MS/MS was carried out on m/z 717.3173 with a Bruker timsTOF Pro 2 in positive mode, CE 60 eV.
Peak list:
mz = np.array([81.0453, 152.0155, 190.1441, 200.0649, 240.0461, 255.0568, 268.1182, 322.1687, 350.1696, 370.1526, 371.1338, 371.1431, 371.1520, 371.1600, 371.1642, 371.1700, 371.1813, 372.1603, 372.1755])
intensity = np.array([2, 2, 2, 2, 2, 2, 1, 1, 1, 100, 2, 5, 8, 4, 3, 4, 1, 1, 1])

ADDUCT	[2M+Na]+
NEUTRAL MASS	347.1634
FORMULA	C21H21N3O2
RDBE	13
GROUPS	amide; benzene ring; pyrazole
SMILES	CN(Cc1cnn(Cc2ccccc2)c1)C(=O)C1Cc2ccccc2O1
